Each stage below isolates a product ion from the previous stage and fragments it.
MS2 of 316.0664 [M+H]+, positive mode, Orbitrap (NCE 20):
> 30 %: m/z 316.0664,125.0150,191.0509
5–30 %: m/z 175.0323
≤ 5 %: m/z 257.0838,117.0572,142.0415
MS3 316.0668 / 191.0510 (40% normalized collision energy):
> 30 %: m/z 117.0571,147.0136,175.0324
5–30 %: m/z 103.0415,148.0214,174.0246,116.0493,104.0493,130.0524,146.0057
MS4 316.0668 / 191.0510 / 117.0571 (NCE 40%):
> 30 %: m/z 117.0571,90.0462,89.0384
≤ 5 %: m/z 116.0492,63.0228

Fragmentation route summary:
C16H15ClN3S+, minus C7H6Cl gives C9H9N3S+
Provide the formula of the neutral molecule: C16H14ClN3S. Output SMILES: Nn1cc(-c2ccccc2)nc1SCc1ccccc1Cl.
